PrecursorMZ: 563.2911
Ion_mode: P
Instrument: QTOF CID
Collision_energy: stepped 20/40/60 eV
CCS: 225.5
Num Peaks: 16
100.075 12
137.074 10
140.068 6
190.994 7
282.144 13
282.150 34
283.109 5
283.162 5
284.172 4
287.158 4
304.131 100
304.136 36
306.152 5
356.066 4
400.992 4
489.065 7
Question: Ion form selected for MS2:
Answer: [2M+H]+
Question: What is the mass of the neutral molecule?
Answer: 281.1427
Question: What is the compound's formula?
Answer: C15H20FNO3
Question: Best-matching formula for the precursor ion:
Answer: C30H41F2N2O6+
Question: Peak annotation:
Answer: 282.150 C15H21FNO3+; 137.074 C9H10F+; 100.075 C5H10NO+
Question: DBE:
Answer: 6
Question: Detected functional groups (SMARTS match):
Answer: carboxylic acid; amide; benzene ring; aryl fluoride
Question: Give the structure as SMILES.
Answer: CCC(C(=O)NC(C)C(C)C(=O)O)c1ccc(F)cc1
Question: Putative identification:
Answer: 3-[2-(4-fluorophenyl)butanamido]-2-methylbutanoic acid
